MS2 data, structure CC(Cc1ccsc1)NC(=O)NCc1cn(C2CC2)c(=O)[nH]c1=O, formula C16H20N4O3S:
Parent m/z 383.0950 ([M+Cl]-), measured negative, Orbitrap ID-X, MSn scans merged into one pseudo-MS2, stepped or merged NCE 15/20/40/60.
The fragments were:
41.998 571 CNO-
67.030 178 C3H3N2-
108.046 204
180.077 761 C8H10N3O2-
261.107 85
304.112 248
347.118 999 C16H19N4O3S-
383.095 383
